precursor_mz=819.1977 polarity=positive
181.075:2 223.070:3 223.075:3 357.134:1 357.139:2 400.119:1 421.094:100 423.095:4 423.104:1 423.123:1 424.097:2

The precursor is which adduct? [2M+Na]+
Suggest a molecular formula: C19H18N4O4S
Proposed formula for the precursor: C38H36N8NaO8S2+
Give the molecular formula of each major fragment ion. 421.094 C19H18N4NaO4S+
Key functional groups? amide, sulfonamide, benzene ring
SMILES: CNC(=O)c1ccc(S(=O)(=O)Nc2nnc(-c3ccc4c(c3)CCC4)o2)cc1
Instrument: Bruker timsTOF Pro 2
Energy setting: stepped 20/40/60 eV
Collision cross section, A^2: 290.6
